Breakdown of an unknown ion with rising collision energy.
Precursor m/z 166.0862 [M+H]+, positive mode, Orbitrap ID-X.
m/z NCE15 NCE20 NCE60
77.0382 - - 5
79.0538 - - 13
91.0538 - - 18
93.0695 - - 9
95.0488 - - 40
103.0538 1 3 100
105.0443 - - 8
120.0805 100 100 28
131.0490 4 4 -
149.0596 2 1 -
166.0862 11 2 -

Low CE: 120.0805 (C8H10N+) most intense. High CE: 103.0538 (C8H7+) most intense.
{"fragments": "120.0805 C8H10N+, 103.0538 C8H7+, 91.0538 C7H7+, 79.0538 C6H7+", "formula": "C9H11NO2", "class": "Carboxylic acids and derivatives / Amino acids, peptides, and analogues", "smiles": "NC(Cc1ccccc1)C(=O)O", "name": "L-phenylalanine"}
